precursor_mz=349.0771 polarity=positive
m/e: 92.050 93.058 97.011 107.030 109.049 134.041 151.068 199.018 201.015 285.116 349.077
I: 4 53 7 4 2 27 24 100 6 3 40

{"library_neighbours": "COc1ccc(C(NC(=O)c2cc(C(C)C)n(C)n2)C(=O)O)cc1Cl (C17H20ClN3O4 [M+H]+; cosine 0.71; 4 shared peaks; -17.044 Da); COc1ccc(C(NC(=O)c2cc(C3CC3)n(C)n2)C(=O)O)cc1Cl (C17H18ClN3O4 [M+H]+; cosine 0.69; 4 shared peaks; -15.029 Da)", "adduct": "[M+H]+", "formula": "C15H13FN4O3S", "smiles": "Cc1ccc(S(=O)(=O)Nc2nnc(-c3cc(F)ccc3C)o2)cn1", "instrument": "Bruker timsTOF Pro 2", "collision_energy": "20/40/60 eV combined", "ccs": "187.3"}
